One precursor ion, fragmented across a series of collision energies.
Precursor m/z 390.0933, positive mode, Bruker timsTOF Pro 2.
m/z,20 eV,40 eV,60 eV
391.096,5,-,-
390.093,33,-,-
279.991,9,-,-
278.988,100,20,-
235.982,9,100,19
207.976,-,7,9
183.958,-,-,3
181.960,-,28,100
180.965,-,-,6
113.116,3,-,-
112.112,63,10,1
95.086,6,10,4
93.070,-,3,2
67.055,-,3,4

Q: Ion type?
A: [M+H]+
Q: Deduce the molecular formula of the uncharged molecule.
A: C17H20BrN5O
Q: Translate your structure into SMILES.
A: O=C(NCc1nc(-c2ccc(Br)cc2)n[nH]1)N1CC(CC2CC2)C1
Q: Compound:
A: N-{[3-(4-bromophenyl)-1H-1,2,4-triazol-5-yl]methyl}-3-(cyclopropylmethyl)azetidine-1-carboxamide
